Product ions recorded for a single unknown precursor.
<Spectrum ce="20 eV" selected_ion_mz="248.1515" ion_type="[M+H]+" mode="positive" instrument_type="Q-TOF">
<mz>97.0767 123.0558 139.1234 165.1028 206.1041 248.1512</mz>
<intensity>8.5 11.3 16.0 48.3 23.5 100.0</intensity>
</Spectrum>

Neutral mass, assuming [M+H]+: 248.1515 - 1.0073 = 247.1442 Da.
8 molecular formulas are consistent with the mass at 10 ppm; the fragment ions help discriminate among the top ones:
C9H18FN5O2 -0.9 ppm, 23%
C10H22N3O2P -3.0 ppm, 45%
C12H17N5O +3.7 ppm, 100%
C11H22ClN3O -3.7 ppm, 45%
C9H21N5OS -9.9 ppm, 23%
Top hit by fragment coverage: C12H17N5O [+3.7 ppm, RDBE 7]
Candidate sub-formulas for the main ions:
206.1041 C9H12N5O+, loss of propene (C3H6)
165.1028 C9H13N2O+, loss of C3H5N3
139.1234 C8H15N2+, loss of C4H3N3O
123.0558 C6H7N2O+, loss of C6H11N3
97.0767 C5H9N2+, loss of C7H9N3O
The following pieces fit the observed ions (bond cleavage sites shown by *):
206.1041 *n1nc(C)c(C(=O)Nc2cn[nH]c2)c1C
165.1028 *C(=O)c1c(C)nn(CCC)c1C
139.1234 *c1c(C)nn(CCC)c1C
123.0558 *C(=O)c1c(C)nn(*)c1C
Annotation: CCCn1nc(C)c(C(=O)Nc2cn[nH]c2)c1C, C12H17N5O
